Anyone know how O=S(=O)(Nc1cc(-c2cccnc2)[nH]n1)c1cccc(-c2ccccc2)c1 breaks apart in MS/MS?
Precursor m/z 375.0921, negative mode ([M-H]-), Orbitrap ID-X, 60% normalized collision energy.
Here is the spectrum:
over 30%:
63.962 [O2S-]; 169.065; 217.032 [C12H9O2S-]
